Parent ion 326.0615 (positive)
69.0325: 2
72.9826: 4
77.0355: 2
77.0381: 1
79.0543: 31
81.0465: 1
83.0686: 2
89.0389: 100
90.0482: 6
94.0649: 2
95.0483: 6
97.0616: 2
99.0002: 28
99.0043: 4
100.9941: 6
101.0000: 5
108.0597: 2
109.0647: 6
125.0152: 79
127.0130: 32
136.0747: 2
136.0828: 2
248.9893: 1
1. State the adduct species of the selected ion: [M+H-H2O]+
2. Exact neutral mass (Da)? 343.0645
3. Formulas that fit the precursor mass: C15H18ClNO4S (+0.8 ppm), C11H8F3N7O3 (+2.1 ppm), C13H14FN3O5S (+2.8 ppm), C13H9N7O5 (-5.0 ppm), C7H17Cl2F2N5O4 (+6.5 ppm); 100 CHNOPSFCl formulas within 10 ppm
4. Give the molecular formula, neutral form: C15H18ClNO4S
5. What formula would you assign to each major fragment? 125.0152 C7H6Cl+, 109.0647 C7H9O+, 95.0483 C6H7O+, 89.0389 C7H5+, 79.0543 C6H7+
6. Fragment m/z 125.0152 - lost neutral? C8H11NO3S
7. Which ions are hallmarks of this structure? 125.0152 = chlorobenzyl
8. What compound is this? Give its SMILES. Cc1cccc(Cl)c1S(=O)(=O)N1CCC2(CC1)CC2C(=O)O
9. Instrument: Bruker timsTOF Pro 2
10. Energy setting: 60 eV
11. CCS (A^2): 164.4
